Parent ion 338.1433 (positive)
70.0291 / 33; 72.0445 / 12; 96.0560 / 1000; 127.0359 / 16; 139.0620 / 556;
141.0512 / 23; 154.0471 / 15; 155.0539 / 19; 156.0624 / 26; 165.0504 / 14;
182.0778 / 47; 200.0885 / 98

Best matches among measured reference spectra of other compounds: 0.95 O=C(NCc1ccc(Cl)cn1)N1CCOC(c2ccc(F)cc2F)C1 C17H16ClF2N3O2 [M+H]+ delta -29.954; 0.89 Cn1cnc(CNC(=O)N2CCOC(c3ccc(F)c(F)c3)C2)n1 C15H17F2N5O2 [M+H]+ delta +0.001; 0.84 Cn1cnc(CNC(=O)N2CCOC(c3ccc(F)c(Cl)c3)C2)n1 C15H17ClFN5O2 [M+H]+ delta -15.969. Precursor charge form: [M+H]+. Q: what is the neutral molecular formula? C15H17F2N5O2. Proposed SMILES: Cn1ncnc1CNC(=O)N1CCOC(c2ccc(F)c(F)c2)C1. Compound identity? 2-(3,4-difluorophenyl)-N-[(1-methyl-1H-1,2,4-triazol-5-yl)methyl]morpholine-4-carboxamide. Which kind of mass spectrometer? Bruker timsTOF Pro 2. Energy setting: 40 eV. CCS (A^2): 176.1.
